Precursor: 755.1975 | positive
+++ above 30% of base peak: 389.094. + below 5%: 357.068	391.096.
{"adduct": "[2M+Na]+", "neutral_mass": "366.1038", "formula": "C20H18N2O3S", "precursor_ion": "C40H36N4NaO6S2+", "rdbe": "13", "instrument": "Bruker timsTOF Pro 2", "collision_energy": "40 eV", "ccs": "261.6"}
